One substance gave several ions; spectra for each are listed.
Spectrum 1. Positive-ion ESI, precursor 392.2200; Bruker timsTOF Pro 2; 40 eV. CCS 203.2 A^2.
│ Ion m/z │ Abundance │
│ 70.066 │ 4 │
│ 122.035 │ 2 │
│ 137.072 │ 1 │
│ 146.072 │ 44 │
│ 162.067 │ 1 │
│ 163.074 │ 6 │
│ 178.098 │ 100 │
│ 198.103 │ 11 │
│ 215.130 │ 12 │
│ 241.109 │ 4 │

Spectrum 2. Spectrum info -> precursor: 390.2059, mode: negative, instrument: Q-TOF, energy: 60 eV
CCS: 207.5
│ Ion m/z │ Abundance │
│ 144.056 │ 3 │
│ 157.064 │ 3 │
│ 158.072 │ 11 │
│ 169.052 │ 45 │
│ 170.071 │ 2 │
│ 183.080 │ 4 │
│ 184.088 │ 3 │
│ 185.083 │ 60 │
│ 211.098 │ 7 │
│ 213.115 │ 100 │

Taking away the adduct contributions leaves 391.2127 from 392.2200 as [M+H]+; 391.2132 from 390.2059 as [M-H]-.
Question: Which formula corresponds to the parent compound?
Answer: C21H25N7O
Question: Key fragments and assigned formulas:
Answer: from the [M-H]- precursor, 213.115 C12H13N4-, 211.098 C12H11N4-, 185.083 C10H9N4-, 169.052 C9H5N4-, 158.072 C9H8N3-
Question: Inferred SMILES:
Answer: n1cc(NC(=O)N2CCCC2c2nc(-c3ccccc3)n[nH]2)cnc1C(C)(C)C
